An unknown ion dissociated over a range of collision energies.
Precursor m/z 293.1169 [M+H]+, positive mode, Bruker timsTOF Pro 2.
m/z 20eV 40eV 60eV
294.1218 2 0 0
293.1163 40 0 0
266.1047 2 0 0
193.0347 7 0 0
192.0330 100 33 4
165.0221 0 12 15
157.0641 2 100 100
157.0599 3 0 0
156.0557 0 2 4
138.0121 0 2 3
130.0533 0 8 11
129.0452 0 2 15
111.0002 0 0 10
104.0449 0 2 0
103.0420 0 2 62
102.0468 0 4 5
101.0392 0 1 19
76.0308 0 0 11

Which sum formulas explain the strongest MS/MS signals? 192.0330 C9H7ClN3+, 129.0452 C8H5N2+, 103.0420 C7H5N+, 76.0308 C6H4+
Which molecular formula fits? C14H17ClN4O
Molecular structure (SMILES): OCCC1CN(Cc2ccc(Cl)cc2-n2cncn2)C1
